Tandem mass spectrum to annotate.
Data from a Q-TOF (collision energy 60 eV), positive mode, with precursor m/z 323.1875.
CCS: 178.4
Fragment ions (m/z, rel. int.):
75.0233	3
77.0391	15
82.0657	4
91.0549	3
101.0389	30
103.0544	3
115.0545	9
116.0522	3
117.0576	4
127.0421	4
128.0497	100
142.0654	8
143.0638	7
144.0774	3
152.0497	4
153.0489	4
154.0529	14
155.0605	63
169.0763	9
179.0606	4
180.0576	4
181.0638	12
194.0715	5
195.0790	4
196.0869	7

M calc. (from [M+H]+): 323.1875 - 1.0073 = 322.1802 Da
Only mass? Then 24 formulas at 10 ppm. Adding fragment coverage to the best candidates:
C16H23FN4O2 -0.9 ppm, 59%
C17H27N2O2P -2.5 ppm, 58%
C19H22N4O +2.7 ppm, 95%
C12H19FN10 +7.5 ppm, 87%
C16H26N4OS -7.8 ppm, 60%
Fragment-based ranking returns C19H22N4O; error = +2.7 ppm, RDBE = 11.
Reading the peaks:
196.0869 C12H10N3+, loss of C7H13NO
194.0715 C12H8N3+, loss of C7H15NO
169.0763 C11H9N2+, loss of C8H14N2O
155.0605 C10H7N2+, loss of C9H16N2O
154.0529 C10H6N2+, loss of C9H17N2O
142.0654 C10H8N+, loss of C9H15N3O
77.0391 C6H5+, loss of C13H18N4O; phenyl
Which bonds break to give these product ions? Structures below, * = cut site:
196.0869 *Cc1c(C#N)c(C)nn1-c1ccccc1
194.0715 *Cc1c(C#N)c(C)nn1-c1ccccc1
169.0763 *Cc1c(*)c(C)nn1-c1ccccc1
155.0605 *c1c(C)nn(-c2ccccc2)c1*
The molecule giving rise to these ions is Cc1nn(-c2ccccc2)c(CN2CCC3CCC(O)C32)c1C#N (C19H22N4O).
